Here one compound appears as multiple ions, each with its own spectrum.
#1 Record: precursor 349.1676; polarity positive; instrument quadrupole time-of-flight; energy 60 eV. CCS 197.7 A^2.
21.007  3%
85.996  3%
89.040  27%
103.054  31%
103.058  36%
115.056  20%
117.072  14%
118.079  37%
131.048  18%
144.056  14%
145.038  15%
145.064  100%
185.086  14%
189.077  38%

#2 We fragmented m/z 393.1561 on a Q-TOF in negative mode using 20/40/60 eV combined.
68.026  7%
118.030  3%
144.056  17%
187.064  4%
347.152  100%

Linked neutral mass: 348.1603 from 349.1676 as [M+H]+; 348.1579 from 393.1561 as [M+HCOO]-
- So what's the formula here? C20H20N4O2
- Determine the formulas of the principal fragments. from the [M+HCOO]- precursor, 347.152 C20H19N4O2-; 187.064 C9H7N4O-; 144.056 C8H6N3-; 68.026 C2H2N3-
- Structure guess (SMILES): COc1ccc(C(NC(=O)c2cccc(-n3cncn3)c2)C2CC2)cc1
- Putative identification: N-[cyclopropyl(4-methoxyphenyl)methyl]-3-(1H-1,2,4-triazol-1-yl)benzamide
